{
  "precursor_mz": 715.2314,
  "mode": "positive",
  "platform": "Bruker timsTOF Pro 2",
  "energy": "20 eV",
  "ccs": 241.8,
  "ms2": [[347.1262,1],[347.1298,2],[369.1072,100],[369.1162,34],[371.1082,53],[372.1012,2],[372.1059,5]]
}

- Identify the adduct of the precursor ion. [2M+Na]+
- Suggest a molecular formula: C17H19ClN4O2
- Rings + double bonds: 10
